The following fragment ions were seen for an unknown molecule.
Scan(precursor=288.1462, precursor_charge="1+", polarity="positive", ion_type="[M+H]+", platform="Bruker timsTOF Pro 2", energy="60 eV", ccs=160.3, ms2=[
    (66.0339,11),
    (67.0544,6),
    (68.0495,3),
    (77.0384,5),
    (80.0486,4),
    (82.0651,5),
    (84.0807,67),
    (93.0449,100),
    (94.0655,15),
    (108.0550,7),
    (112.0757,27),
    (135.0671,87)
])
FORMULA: C14H17N5O2
SMILES: CC(=O)N1CCC(C(=O)Nc2nnc3ccccn23)CC1
